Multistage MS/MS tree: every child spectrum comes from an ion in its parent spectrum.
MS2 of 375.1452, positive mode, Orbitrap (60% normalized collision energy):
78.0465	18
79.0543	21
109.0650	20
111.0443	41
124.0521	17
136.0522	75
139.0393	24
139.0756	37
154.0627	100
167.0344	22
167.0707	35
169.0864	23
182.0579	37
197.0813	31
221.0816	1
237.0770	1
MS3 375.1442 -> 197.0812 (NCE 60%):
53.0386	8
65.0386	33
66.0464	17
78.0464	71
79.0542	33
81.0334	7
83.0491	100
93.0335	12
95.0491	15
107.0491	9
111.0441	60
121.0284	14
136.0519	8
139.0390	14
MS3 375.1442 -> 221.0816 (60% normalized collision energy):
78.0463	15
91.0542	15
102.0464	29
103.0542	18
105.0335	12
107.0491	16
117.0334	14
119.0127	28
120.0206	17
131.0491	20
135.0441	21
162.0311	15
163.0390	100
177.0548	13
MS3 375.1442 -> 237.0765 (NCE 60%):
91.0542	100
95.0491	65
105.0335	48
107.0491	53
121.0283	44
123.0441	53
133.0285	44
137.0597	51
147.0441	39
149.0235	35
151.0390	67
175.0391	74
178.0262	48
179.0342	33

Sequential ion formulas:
C20H23O7+ -(C10H10O3)-> C10H13O4+
C20H23O7+ -(C8H10O3)-> C12H13O4+
C20H23O7+ -(C8H10O2)-> C12H13O5+
Q: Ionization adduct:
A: [M+H]+
Q: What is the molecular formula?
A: C20H22O7
Q: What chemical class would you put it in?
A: Phenylpropanoids and polyketides > Isoflavonoids > Furanoisoflavonoids
Q: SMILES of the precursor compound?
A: COc1cc2c(cc1OC)C1Oc3c(cc(OC)c(OC)c3OC)C1CO2
Q: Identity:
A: 2,3,8,9,10-pentamethoxy-6a,11a-dihydro-6H-[1]benzofuro[3,2-c]chromene
